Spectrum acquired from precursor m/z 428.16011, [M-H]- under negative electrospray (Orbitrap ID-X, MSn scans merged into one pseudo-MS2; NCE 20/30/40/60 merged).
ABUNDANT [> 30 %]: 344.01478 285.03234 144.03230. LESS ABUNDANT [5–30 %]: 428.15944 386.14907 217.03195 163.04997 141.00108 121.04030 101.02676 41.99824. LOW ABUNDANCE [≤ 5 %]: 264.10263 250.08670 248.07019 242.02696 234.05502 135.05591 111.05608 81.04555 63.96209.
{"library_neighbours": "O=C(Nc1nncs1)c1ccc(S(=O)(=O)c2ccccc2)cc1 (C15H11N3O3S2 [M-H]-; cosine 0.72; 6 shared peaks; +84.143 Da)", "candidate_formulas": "C16H30F2N3O4PS (+2.6 ppm), C23H25F2N3OS (-2.9 ppm), C25H23N3O4 (-3.4 ppm); 76 CHNOPSFCl formulas within 5 ppm", "formula": "C25H23N3O4", "fragments": "386.14907 C23H20N3O3-, 264.10263 C17H14NO2-, 248.07019 C16H10NO2-, 163.04997 C8H7N2O2-, 135.05591 C7H7N2O-, 121.04030 C6H5N2O-, 41.99824 CNO-", "diagnostic_ions": "41.99824 = cyanate", "smiles": "n1c(-c2ccc(OC)cc2OC)cc(C(=O)NN=C(C)c2ccc(C)o2)c2ccccc12"}
